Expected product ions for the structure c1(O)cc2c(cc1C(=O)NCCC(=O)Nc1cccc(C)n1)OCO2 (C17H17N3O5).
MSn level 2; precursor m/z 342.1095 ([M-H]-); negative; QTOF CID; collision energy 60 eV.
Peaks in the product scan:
'91.018': 5; '107.062': 41; '108.022': 100; '132.011': 4; '133.016': 15; '134.025': 19; '135.008': 5; '151.027': 84
CCS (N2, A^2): 183.7
